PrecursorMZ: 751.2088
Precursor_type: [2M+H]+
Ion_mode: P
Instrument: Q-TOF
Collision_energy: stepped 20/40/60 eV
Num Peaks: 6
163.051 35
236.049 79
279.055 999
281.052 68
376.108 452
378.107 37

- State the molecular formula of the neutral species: C16H17N5O4S
- Propose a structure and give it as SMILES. Cc1occc1-c1nnc(SCC(=O)NC(=O)NCc2ccco2)n1C
